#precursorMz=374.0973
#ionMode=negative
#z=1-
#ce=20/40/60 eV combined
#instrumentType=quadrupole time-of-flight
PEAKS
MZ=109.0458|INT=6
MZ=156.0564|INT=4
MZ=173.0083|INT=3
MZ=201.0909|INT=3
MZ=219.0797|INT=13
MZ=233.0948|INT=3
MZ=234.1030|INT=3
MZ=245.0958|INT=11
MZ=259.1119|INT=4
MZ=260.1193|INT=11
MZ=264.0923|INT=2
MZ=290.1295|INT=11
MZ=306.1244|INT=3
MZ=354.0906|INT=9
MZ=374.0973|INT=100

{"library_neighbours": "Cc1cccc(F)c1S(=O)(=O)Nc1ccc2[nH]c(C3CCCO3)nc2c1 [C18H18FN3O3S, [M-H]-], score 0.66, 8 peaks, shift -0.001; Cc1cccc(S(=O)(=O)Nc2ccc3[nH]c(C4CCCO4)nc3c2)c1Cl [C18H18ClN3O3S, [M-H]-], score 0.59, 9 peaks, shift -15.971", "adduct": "[M-H]-", "formula": "C18H18FN3O3S", "precursor_ion": "C18H17FN3O3S-", "rdbe": "11", "smiles": "S(=O)(=O)(Nc1ccc2[nH]c(C3CCCO3)nc2c1)c1cccc(C)c1F"}
